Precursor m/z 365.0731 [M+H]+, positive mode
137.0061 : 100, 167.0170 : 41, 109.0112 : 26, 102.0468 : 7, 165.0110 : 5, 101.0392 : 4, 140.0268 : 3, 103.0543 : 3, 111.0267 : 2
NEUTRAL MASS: 364.0648
FORMULA: C17H17ClN2O3S
FRAGMENTS: 167.0170 C8H7O2S+, 165.0110 C7H5N2OS+, 137.0061 C7H5OS+, 109.0112 C6H5S+, 102.0468 C8H6+
GROUPS: amide, benzene ring, thiophene, aryl chloride
SMILES: NC(=O)CC(NC(=O)c1cc2c(s1)CCOC2)c1cccc(Cl)c1
NAME: (3R)-3-(3-chlorophenyl)-3-({4H,6H,7H-thieno[3,2-c]pyran-2-yl}formamido)propanamide
INSTRUMENT: Bruker timsTOF Pro 2
COLLISION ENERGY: 60 eV
CCS: 190.0
